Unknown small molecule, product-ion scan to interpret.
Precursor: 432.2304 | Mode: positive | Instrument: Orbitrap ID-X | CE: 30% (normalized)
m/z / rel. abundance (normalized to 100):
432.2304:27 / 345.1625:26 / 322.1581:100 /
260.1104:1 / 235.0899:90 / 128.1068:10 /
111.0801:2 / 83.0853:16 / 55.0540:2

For [M+H]+ the neutral molecule weighs 432.2304 - 1.0073 = 431.2231.
The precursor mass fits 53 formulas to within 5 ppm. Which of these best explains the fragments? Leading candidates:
C17H34N7O2PS -0.2 ppm, 100%
C16H30FN9O2S +0.9 ppm, 100%
C15H29N9O6 -2.2 ppm, 100%
C23H33N3O3S -2.6 ppm, 100%
C17H32F3N3O6 -2.8 ppm, 100%
Tie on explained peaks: C23H33N3O3S vs C15H29N9O6. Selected C23H33N3O3S at -2.6 ppm, RDBE 9.
Fragment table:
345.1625 C19H25N2O2S+, loss of morpholine (C4H9NO)
322.1581 C16H24N3O2S+, loss of C7H10O
235.0899 C12H15N2OS+, loss of C11H19NO2
128.1068 C7H14NO+, loss of C16H20N2O2S
83.0853 C6H11+, loss of C17H23N3O3S
Fragment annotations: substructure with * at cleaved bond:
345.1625 *CCCN(C(=O)C1CCCCC1)c1nc2c(OCC)cccc2s1
322.1581 *N(CCCN1CCOCC1)c1nc2c(OCC)cccc2s1
235.0899 *CCCN(*)c1nc2c(OCC)cccc2s1
128.1068 *CCCN1CCOCC1
The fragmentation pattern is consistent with CCOc1cccc2sc(N(CCCN3CCOCC3)C(=O)C3CCCCC3)nc12, formula C23H33N3O3S.
